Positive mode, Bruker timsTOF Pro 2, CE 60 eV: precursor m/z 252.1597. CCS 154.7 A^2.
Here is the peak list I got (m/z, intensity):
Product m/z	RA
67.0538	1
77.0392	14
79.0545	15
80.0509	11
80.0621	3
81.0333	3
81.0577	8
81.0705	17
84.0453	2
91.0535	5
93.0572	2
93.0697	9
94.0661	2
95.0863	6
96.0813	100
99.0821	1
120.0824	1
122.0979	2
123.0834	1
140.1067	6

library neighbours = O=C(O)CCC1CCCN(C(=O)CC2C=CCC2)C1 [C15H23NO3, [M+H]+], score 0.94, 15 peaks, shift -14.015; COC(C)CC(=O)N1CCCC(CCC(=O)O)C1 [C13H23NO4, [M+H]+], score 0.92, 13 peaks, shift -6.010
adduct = [M+H]+
formula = C14H21NO3
fragments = 96.0813 C6H10N+; 81.0705 C6H9+; 80.0509 C5H6N+; 79.0545 C6H7+; 77.0392 C6H5+
name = 3-[1-(cyclopent-3-ene-1-carbonyl)piperidin-3-yl]propanoic acid
smiles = O=C(O)CCC1CCCN(C(=O)C2CC=CC2)C1
